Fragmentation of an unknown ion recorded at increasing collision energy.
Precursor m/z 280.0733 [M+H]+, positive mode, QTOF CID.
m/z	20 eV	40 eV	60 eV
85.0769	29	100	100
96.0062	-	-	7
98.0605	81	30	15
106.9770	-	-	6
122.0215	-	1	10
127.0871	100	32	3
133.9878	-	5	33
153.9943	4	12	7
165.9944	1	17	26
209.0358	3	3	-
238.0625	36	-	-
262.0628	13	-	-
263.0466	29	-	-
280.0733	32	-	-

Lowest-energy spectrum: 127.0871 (C6H11N2O+) on top. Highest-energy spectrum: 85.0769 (C4H9N2+) on top.
1. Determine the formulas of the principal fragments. 263.0466 C10H10F3N2OS+, 262.0628 C10H11F3N3S+, 238.0625 C8H11F3N3S+, 165.9944 C5H3F3NS+, 153.9943 C4H3F3NS+, 127.0871 C6H11N2O+, 98.0605 C5H8NO+, 85.0769 C4H9N2+
2. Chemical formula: C10H12F3N3OS
3. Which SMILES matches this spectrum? O=C1CCN(Cc2nc(C(F)(F)F)cs2)CCN1
